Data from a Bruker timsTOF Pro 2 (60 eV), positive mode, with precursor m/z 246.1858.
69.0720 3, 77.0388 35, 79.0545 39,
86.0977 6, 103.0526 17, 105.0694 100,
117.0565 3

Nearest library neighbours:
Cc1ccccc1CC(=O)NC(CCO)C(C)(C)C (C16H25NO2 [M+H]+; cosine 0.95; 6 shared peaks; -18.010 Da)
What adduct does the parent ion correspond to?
[M+H-H2O]+
Formula:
C16H25NO2
Product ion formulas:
105.0694 C8H9+; 103.0526 C8H7+; 86.0977 C5H12N+; 79.0545 C6H7+; 77.0388 C6H5+
Identify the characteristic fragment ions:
77.0388 = phenyl
Which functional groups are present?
amide, alcohol, benzene ring
Elucidated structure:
Cc1ccc(CC(=O)NC(CCO)C(C)(C)C)cc1
